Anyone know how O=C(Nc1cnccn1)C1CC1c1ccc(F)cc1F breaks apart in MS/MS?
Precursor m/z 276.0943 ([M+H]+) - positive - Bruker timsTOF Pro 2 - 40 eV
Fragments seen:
# large, above 30% of base peak
96.0560 / 153.0516 / 163.0360
# medium, 5-30%
133.0453 / 127.0357 / 181.0465 / 151.0356 / 79.0294 / 69.0450 / 191.0414
# small, below 5%
161.0398 / 97.0400 / 143.0299 / 180.0392
CCS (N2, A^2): 167.9
